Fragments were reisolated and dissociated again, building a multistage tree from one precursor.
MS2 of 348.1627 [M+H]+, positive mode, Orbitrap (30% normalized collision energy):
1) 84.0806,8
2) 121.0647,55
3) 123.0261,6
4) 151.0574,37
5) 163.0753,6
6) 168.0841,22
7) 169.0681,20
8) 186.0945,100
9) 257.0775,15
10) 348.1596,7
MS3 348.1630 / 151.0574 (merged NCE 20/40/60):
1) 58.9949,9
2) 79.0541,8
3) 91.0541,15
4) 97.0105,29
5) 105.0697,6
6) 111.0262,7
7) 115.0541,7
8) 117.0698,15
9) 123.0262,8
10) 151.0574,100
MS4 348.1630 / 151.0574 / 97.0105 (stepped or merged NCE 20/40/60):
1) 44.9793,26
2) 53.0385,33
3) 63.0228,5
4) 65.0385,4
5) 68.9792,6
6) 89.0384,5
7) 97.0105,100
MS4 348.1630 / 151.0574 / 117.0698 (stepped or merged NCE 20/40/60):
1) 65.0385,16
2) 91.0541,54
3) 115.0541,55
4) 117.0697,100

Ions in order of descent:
C19H26NO3S+, minus C10H15NO3 gives C9H11S+, minus C4H6 gives C5H5S+
C19H26NO3S+, minus C10H15NO3 gives C9H11S+, minus H2S gives C9H9+
formula: C19H25NO3S
smiles: COc1ccc(CCC(=O)NCCC(CCO)c2cccs2)cc1
